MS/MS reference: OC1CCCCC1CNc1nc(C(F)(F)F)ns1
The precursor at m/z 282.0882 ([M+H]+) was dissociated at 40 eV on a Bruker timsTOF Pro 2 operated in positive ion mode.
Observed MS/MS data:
minor (≤ 5 %):
71.991 77.039 91.054 [C7H7+] 139.991 176.009 [C5H4F2N3S+] 196.015 [C5H5F3N3S+]
moderate (5–30 %):
67.055 [C5H7+] 93.070 [C7H9+]
major (> 30 %):
95.086 [C7H11+] 107.972 149.994 [C3H2F2N3S+] 161.993 [C4H2F2N3S+] 170.000 [C3H3F3N3S+] 182.000 [C4H3F3N3S+]
